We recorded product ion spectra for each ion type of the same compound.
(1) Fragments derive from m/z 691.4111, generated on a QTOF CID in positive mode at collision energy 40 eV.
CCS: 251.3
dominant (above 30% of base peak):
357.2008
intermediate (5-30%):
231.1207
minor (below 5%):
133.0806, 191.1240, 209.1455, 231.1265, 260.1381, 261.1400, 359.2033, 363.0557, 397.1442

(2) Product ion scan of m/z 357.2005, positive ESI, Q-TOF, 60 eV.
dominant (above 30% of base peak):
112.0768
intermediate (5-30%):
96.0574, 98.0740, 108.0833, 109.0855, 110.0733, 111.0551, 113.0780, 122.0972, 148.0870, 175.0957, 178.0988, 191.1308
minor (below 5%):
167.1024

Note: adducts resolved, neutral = 334.2109 from 691.4111 as [2M+Na]+; 334.2113 from 357.2005 as [M+Na]+.
formula	C16H26N6O2
fragments	from the [2M+Na]+ precursor, 357.2008 C16H26N6NaO2+; 260.1381 C12H19N3NaO2+
smiles	CC(C)Cc1noc(CN2CCCC(O)(Cc3nncn3C)C2)n1
name	3-[(4-methyl-4H-1,2,4-triazol-3-yl)methyl]-1-{[3-(2-methylpropyl)-1,2,4-oxadiazol-5-yl]methyl}piperidin-3-ol
